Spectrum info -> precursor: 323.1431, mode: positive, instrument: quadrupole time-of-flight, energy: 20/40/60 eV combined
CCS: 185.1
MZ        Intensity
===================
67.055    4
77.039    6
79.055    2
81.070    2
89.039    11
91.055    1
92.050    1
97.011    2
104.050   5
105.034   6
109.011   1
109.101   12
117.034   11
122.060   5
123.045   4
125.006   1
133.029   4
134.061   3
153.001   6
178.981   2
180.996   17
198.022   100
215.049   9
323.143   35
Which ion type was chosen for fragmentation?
[M+H-H2O]+
Exact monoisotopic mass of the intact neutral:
340.1457
Candidate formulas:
C16H24N2O4S (+2.1 ppm), C17H25FN2S2 (+6.1 ppm), C9H21FN8O3S (+6.6 ppm), C14H23F3N2O2S (+9.3 ppm); 60 CHNOPSFCl formulas within 10 ppm
Which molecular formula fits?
C16H24N2O4S
Are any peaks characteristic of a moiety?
105.034 = benzoyl, 77.039 = phenyl
SMILES:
Cc1c(C(=O)NCC2(O)CCCCCC2)cccc1S(N)(=O)=O
Name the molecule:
N-[(1-hydroxycycloheptyl)methyl]-2-methyl-3-sulfamoylbenzamide
